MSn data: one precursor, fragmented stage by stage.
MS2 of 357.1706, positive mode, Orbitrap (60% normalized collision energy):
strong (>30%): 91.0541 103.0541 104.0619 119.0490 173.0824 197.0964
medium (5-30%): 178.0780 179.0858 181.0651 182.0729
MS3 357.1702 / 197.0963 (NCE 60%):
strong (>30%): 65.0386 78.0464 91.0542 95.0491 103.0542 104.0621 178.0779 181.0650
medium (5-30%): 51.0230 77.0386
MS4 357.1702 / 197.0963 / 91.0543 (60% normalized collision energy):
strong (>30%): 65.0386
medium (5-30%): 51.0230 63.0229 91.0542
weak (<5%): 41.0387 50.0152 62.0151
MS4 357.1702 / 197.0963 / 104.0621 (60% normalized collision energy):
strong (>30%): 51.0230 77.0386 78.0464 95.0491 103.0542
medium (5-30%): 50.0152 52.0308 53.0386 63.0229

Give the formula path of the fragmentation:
C22H21N4O+, minus C8H8N4 gives C14H13O+, minus C7H6O gives C7H7+
C22H21N4O+, minus C8H8N4 gives C14H13O+, minus C6H5O gives C8H8+
Question: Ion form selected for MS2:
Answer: [M+H]+
Question: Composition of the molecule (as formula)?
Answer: C22H20N4O
Question: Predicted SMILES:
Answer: Nc1ccc2ncnc(NCCc3ccc(Oc4ccccc4)cc3)c2c1
